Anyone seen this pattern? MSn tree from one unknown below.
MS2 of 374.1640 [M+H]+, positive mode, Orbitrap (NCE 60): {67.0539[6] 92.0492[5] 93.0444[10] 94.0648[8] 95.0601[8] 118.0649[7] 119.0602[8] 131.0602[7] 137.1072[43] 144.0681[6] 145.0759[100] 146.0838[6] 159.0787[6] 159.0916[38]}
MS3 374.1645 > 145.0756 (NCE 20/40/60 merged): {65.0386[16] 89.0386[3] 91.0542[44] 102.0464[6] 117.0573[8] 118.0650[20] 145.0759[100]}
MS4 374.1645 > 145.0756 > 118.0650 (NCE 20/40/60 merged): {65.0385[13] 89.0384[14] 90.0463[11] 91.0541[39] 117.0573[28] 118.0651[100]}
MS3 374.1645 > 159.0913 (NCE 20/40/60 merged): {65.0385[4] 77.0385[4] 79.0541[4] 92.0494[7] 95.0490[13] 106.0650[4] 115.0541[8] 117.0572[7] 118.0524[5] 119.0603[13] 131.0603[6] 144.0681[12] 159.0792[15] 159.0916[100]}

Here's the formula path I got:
C18H24N5O2S+ -(C9H15N3O2S)-> C9H9N2+ -(CHN)-> C8H8N+
C18H24N5O2S+ -(C8H13N3O2S)-> C10H11N2+
Give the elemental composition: C18H23N5O2S
What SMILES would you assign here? Cn1nc2c(c1S(=O)(=O)NCCc1nn(C)c3ccccc13)CCCC2
